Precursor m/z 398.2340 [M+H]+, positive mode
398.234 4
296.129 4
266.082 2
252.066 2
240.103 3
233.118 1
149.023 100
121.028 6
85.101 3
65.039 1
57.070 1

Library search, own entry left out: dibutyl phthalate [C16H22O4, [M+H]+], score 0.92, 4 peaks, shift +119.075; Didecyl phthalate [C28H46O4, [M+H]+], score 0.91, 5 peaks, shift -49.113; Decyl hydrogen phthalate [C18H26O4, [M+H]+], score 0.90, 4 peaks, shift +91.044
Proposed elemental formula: C24H31NO4
Fragmentation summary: 296.129 C18H18NO3+; 240.103 C15H14NO2+; 149.023 C8H5O3+; 121.028 C7H5O2+
Which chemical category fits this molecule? Benzene and substituted derivatives / Benzophenones
Deduced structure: CCCCCCOC(=O)c1ccccc1C(=O)c1ccc(N(CC)CC)cc1O
Chemical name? Diethylamino hydroxybenzoyl hexyl benzoate
Which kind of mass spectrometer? Orbitrap ID-X
CE: merged NCE 20/30/60
